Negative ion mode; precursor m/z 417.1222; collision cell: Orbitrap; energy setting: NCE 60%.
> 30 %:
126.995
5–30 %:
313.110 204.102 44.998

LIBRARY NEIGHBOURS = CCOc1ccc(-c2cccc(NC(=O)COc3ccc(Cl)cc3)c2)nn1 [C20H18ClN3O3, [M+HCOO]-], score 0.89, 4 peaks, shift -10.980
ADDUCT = [M+HCOO]-
NEUTRAL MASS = 372.1241
CANDIDATE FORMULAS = C20H21ClN2O3 (-0.2 ppm), C11H22F5N2O4P (+0.7 ppm), C18H20N4O3S (-4.3 ppm); 52 CHNOPSFCl formulas within 5 ppm
FORMULA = C20H21ClN2O3
GROUPS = amide, lactam, benzene ring, aryl chloride
SMILES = C(=O)(COc1ccc(Cl)cc1)Nc1ccc(C)c(N2CCCCC2=O)c1
